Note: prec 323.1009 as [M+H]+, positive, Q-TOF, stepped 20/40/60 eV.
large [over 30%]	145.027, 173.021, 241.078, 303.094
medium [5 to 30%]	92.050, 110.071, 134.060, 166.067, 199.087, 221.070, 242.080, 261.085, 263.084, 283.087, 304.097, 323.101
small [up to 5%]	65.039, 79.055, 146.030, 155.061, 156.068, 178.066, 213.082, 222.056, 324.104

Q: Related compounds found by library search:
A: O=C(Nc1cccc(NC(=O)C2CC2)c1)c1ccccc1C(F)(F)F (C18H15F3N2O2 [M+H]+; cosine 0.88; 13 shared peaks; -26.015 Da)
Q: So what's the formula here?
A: C16H13F3N2O2
Q: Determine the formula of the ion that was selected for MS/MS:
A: C16H14F3N2O2+
Q: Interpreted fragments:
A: 303.094 C16H13F2N2O2+, 241.078 C14H10FN2O+, 145.027 C7H4F3+
Q: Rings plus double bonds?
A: 10
Q: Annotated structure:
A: CC(=O)Nc1cccc(NC(=O)c2ccccc2C(F)(F)F)c1
